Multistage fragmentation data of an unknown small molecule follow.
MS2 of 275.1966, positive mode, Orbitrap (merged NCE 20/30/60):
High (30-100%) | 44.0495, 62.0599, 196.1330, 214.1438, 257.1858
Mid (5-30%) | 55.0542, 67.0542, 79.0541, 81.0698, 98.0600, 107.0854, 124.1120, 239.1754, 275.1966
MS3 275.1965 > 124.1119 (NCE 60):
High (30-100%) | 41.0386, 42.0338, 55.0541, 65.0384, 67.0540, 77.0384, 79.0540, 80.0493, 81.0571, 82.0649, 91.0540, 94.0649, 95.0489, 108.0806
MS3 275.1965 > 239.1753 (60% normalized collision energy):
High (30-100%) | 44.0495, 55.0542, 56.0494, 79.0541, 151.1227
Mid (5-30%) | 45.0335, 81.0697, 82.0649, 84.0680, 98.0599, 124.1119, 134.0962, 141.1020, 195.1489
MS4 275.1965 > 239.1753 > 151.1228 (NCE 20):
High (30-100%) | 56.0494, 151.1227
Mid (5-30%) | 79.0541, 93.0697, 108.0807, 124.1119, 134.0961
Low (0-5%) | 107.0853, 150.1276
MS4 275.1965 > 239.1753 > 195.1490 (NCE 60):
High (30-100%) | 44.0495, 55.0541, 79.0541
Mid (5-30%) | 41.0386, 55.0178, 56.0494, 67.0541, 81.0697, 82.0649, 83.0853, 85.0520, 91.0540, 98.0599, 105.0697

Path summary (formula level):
C13H27N2O4+ -(C5H13NO4)-> C8H14N+
C13H27N2O4+ -(H4O2)-> C13H23N2O2+ -(C4H8O2)-> C9H15N2+
C13H27N2O4+ -(H4O2)-> C13H23N2O2+ -(C2H4O)-> C11H19N2O+
- Adduct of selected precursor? [M+H]+
- Neutral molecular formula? C13H26N2O4
- Which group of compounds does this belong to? Organic nitrogen compounds > Organonitrogen compounds > Amines
- SMILES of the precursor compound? O=C(CCCCCCCC(=O)NCCO)NCCO
- Compound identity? Adelmidrol
